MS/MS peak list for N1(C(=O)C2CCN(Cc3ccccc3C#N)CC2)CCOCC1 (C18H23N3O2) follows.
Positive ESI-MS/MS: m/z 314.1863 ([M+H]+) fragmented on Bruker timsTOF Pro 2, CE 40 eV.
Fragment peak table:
82.065 16
88.076 6
89.039 5
110.061 4
116.050 100
118.065 4
145.077 16
170.091 4
171.092 8
182.097 4
182.119 7
197.108 10
199.087 11
199.124 45
209.108 9
227.119 76
